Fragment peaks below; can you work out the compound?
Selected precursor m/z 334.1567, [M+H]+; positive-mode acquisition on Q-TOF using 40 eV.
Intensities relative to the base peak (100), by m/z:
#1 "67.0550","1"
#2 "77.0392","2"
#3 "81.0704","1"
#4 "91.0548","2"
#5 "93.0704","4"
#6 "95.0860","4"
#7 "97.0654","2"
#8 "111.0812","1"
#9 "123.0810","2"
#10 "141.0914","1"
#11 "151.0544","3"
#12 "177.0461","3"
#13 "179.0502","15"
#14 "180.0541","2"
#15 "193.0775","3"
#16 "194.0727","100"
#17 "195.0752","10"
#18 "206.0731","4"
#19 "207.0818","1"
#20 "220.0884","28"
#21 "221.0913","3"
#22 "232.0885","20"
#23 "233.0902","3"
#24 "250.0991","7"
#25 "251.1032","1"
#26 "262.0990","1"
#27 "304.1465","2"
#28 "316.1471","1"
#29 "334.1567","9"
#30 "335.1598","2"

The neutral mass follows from [M+H]+ as 334.1567 - 1.0073 = 333.1494 Da.
formula_candidates=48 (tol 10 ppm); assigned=C17H20FN3O3; error=+1.7 ppm; rdbe=9
Interpreting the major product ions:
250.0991 C12H13FN3O2+, loss of C5H8O
232.0885 C12H11FN3O+, loss of C5H10O2
220.0884 C11H11FN3O+, loss of C6H10O2
206.0731 C10H9FN3O+, loss of C7H12O2
194.0727 C9H9FN3O+, loss of C8H12O2
95.0860 C7H11+, loss of C10H10FN3O3
93.0704 C7H9+, loss of C10H12FN3O3
The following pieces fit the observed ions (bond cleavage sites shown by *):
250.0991 *OCCC(*)Nc1ncnc2c(F)c(OC)ccc12
206.0731 *C(*)Nc1ncnc2c(F)c(OC)ccc12
194.0727 *Nc1ncnc2c(F)c(OC)ccc12
Formula C17H20FN3O3 - structure COc1ccc2c(NC3CCOC4(CCOC4)C3)ncnc2c1F.
